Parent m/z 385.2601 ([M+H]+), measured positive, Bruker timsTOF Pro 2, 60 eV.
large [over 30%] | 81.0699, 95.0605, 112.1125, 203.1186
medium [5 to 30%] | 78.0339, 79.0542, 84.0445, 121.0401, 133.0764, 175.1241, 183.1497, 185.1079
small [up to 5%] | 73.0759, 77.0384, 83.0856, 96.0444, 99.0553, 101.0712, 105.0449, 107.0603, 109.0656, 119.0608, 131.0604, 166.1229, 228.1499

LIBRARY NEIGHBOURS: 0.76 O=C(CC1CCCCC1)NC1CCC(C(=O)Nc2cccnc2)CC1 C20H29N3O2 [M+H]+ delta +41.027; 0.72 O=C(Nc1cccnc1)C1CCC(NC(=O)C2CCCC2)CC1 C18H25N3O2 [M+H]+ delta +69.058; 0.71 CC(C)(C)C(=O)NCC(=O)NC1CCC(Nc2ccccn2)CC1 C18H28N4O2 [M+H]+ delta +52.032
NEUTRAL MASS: 384.2525
CANDIDATE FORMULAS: C13H34FN8O2P (+0.5 ppm), C22H32N4O2 (+0.8 ppm), C16H38Cl2N6 (-1.8 ppm), C18H28N10 (+7.8 ppm); 37 CHNOPSFCl formulas within 10 ppm
FORMULA: C22H32N4O2
FRAGMENTS: 203.1186 C12H15N2O+, 185.1079 C12H13N2+, 121.0401 C6H5N2O+, 112.1125 C7H14N+, 95.0605 C5H7N2+, 81.0699 C6H9+, 79.0542 C6H7+, 78.0339 C5H4N+
SMILES: C1(Nc2ccccn2)CCC(C(=O)NC2CCN(C3CCCCC3)C2=O)CC1
